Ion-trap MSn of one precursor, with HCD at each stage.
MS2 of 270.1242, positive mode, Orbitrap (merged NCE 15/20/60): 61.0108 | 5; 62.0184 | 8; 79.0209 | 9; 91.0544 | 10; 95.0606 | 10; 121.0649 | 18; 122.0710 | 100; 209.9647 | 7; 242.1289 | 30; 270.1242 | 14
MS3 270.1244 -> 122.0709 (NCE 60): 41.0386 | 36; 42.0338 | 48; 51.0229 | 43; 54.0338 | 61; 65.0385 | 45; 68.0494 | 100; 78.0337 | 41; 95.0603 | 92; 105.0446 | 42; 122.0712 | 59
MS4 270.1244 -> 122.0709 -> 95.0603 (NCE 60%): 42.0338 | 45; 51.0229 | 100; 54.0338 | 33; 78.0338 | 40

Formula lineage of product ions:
C15H16N3O2+ -(C9H8O2)-> C6H8N3+ -(CHN)-> C5H7N2+
Adduct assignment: [M+H-H2O]+
Identify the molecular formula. C15H17N3O3
Proposed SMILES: COc1cccc(C(O)C(=O)N2CCc3cn[nH]c3C2)c1
